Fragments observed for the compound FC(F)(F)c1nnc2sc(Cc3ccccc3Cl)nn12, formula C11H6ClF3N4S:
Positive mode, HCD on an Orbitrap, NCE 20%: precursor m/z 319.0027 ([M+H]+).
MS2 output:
79.021 26
125.015 205
162.973 230
180.984 486
198.994 56
240.987 148
319.002 999
